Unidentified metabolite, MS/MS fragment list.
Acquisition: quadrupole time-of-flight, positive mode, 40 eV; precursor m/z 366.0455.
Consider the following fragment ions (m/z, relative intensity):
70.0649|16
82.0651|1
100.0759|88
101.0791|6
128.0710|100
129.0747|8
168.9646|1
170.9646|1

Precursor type [M+H]+; M(neutral) = 366.0455 - 1.0073 = 365.0382 Da.
Allowing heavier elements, C15H16BrN3O3 fits at +2.0 ppm (RDBE 9).
Fragment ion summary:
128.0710 C6H10NO2+, loss of C9H7BrN2O
100.0759 C5H10NO+, loss of C10H7BrN2O2
70.0649 C4H8N+, loss of C11H9BrN2O3; pyrrolinium (proline/pyrrolidine immonium)
Fragment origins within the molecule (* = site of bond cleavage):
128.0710 *CN1CCCC1C(=O)O
100.0759 *C(=O)C1CCCN1*
70.0649 *C1CCCN1*
Formula C15H16BrN3O3 - structure O=C(O)C1CCCN1Cc1nc(Cc2cccc(Br)c2)no1.
